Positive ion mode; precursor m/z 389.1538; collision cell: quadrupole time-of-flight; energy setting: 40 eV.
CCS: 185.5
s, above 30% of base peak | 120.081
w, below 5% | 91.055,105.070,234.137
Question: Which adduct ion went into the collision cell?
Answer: [M+H]+
Question: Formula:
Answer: C20H24N2O4S
Question: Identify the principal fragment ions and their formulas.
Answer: 120.081 C8H10N+
Question: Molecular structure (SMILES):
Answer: c1ccc(N(CC(=O)N2CCOCC2)S(=O)(=O)c2ccc(C)cc2)c(C)c1
